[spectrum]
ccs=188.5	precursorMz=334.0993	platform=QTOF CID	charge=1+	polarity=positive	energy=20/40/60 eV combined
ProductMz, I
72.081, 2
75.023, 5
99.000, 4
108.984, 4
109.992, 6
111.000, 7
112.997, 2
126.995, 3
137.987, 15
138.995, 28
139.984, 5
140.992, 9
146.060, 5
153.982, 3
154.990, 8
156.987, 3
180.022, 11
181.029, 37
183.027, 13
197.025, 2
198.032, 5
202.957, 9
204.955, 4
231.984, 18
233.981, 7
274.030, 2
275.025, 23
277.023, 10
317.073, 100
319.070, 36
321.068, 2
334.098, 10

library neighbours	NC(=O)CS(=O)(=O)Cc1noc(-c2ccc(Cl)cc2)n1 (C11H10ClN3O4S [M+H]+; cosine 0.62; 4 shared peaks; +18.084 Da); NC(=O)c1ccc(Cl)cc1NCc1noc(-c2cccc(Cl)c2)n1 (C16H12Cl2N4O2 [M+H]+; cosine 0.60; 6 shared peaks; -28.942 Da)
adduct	[M+H]+
neutral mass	333.0914
candidate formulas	C12H12FN9S (-0.1 ppm), C13H20ClN3O3S (+1.9 ppm), C17H20NO2PS (-9.6 ppm); 76 CHNOPSFCl formulas within 10 ppm
formula	C13H20ClN3O3S
fragments	317.073 C13H18ClN2O3S+, 275.025 C10H12ClN2O3S+, 231.984 C8H7ClNO3S+, 202.957 C7H4ClO3S+, 180.022 C9H7ClNO+, 138.995 C7H4ClO+, 111.000 C6H4Cl+, 75.023 C6H3+
neutral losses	H3N (ammonia) to 317.073
smiles	CC(C)N(C)S(=O)(=O)c1ccc(Cl)c(C(=O)NCCN)c1
